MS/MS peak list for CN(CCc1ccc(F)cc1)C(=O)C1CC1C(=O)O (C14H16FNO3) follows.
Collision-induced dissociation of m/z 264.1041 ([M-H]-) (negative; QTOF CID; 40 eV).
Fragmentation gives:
Tall, >30%: 98.0605 | Medium, 5-30%: 109.0456 | Short, <5%: 111.0078 135.0222 142.0487
